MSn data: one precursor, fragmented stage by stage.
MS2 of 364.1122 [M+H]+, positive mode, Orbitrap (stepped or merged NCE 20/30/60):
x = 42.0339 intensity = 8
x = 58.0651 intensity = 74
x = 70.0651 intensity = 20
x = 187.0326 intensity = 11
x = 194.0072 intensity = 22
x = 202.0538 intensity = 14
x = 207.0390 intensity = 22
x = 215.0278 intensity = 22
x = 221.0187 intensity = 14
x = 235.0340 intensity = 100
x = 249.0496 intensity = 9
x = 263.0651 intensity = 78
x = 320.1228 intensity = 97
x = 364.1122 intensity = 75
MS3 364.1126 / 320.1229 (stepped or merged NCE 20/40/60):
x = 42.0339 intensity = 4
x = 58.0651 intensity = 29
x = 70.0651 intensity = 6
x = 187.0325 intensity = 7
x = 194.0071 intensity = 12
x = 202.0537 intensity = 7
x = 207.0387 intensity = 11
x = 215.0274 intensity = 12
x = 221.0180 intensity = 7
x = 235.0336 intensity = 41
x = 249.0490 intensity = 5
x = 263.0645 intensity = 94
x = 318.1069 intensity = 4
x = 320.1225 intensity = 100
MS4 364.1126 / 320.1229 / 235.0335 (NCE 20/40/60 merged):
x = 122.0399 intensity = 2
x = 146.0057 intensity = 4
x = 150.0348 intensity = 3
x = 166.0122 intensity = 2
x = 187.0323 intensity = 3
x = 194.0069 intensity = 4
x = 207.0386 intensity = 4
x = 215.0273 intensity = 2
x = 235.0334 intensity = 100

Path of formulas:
C17H19FN3O3S+, minus CO2 gives C16H19FN3OS+, minus C5H11N gives C11H8FN2OS+
1. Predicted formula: C17H18FN3O3S
2. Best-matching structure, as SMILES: CN1CCN(c2c(F)cc3c(=O)c(C(=O)O)cn4c3c2SCC4)CC1
3. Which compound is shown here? Rufloxacin
